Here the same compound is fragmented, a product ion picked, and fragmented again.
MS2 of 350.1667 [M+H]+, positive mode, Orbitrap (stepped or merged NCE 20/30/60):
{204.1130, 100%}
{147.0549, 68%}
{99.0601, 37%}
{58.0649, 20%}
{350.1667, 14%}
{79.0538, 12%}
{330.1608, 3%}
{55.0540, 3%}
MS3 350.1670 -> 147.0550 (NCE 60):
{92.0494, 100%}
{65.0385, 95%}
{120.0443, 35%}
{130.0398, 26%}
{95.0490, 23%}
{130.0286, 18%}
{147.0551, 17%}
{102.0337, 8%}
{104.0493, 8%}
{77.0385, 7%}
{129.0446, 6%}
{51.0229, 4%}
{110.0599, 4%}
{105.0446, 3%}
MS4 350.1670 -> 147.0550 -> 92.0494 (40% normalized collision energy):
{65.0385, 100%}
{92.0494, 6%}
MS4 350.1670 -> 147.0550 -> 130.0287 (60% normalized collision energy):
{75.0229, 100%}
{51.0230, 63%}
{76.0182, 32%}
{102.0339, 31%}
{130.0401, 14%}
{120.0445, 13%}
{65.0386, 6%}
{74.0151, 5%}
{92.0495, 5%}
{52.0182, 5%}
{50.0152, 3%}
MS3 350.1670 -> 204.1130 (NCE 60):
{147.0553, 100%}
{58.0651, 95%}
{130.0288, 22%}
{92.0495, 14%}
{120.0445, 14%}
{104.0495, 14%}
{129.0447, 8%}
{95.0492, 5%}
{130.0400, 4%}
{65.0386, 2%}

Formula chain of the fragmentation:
C18H22F2N3O2+ -(C10H15F2NO)-> C8H7N2O+ -(C2HNO)-> C6H6N+
C18H22F2N3O2+ -(C10H15F2NO)-> C8H7N2O+ -(H3N)-> C8H4NO+
C18H22F2N3O2+ -(C7H8F2O)-> C11H14N3O+
Predicted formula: C18H21F2N3O2
Tentative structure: CCN(Cc1nc2ccccc2c(=O)[nH]1)C(=O)C1CCC(F)(F)CC1
